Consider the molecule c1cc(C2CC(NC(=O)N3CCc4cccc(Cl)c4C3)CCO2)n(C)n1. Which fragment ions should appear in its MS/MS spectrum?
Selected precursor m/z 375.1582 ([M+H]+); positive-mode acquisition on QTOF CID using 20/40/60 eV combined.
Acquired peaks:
109.077:30[C6H9N2+] 121.077:39[C7H9N2+] 165.103:77[C9H13N2O+] 176.027:41[C10H7ClN+] 194.038:100[C10H9ClNO+] 208.109:16[C10H14N3O2+] 267.090:41[C13H16ClN2O2+] 375.159:13[C19H24ClN4O2+]
